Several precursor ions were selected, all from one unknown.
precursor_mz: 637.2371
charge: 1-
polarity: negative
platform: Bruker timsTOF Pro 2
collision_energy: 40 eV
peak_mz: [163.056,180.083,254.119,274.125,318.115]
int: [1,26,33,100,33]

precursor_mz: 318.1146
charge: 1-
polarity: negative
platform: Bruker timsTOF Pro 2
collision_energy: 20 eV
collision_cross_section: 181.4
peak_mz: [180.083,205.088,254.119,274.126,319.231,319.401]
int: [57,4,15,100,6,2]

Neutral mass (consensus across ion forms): 319.1222 from 637.2371 as [2M-H]-; 319.1219 from 318.1146 as [M-H]-
{"formula": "C17H18FNO4", "fragments": "from the [2M-H]- precursor, 318.115 C17H17FNO4-, 274.125 C16H17FNO2-, 254.119 C16H16NO2-, 180.083 C10H11FNO-", "smiles": "Cc1cc(CNC(=O)C(C)Cc2cccc(F)c2)oc1C(=O)O"}
